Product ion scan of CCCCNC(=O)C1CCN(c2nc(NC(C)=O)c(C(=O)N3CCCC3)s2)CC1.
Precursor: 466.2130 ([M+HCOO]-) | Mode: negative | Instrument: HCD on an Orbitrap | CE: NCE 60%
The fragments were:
dominant, above 30% of base peak: m/z 44.998
intermediate, 5-30%: m/z 168.035 182.001 208.053 96.986 114.001 97.970 139.991
